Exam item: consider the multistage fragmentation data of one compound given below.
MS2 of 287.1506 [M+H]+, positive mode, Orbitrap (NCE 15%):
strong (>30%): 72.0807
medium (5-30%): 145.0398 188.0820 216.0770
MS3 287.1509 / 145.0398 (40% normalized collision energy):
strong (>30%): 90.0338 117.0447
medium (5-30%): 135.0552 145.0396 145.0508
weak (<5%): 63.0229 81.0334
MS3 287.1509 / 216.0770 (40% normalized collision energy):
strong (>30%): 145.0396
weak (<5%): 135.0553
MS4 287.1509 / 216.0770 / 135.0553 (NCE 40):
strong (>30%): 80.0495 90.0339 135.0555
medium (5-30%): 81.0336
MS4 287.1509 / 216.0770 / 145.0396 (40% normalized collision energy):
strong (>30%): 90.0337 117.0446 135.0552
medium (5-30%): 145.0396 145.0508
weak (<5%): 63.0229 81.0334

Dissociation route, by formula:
C15H19N4O2+, minus C7H14N2O gives C8H5N2O+
C15H19N4O2+, minus C4H9N gives C11H10N3O2+, minus C4H3NO gives C7H7N2O+
C15H19N4O2+, minus C4H9N gives C11H10N3O2+, minus C3H5NO gives C8H5N2O+
Question: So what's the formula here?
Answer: C15H18N4O2
Question: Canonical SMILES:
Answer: CC(NC(=O)c1ccc2cn[nH]c2c1)C(=O)N1CCCC1
Question: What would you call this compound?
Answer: N-[1-oxo-1-(pyrrolidin-1-yl)propan-2-yl]-1H-indazole-6-carboxamide
